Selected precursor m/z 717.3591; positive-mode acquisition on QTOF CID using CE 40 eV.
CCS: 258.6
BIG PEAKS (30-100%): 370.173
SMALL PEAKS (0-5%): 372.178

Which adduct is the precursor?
[2M+Na]+
Give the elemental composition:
C18H25N3O4
